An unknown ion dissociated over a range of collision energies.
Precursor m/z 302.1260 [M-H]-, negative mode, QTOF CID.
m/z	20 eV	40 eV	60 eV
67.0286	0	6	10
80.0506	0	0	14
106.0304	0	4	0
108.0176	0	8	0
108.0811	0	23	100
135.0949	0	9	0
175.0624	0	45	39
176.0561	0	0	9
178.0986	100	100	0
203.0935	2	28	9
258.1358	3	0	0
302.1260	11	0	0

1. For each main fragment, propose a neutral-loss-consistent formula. 178.0986 C9H12N3O-; 175.0624 C8H7N4O-
2. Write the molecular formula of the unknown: C14H17N5O3
3. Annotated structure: O=C(O)Cn1ccc(NC(=O)c2ccnn2CC2CCC2)n1
